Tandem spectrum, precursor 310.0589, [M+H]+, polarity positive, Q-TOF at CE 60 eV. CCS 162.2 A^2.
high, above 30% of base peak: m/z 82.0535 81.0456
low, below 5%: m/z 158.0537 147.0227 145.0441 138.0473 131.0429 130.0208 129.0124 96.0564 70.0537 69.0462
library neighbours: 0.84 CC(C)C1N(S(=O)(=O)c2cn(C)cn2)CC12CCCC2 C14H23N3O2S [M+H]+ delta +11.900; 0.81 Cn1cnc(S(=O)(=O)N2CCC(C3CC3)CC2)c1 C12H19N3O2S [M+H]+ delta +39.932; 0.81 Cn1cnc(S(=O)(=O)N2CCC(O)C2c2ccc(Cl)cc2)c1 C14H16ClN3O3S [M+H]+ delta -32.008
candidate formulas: C9H10F3N5O2S (+2.9 ppm), C10H13ClFN3O5 (-3.7 ppm), C13H12ClF4NO (-8.8 ppm); 64 CHNOPSFCl formulas within 10 ppm
formula: C9H10F3N5O2S
groups: sulfonamide, pyrazole, trifluoromethyl
smiles: Cn1cc(S(=O)(=O)Nc2cn(C)nc2C(F)(F)F)cn1
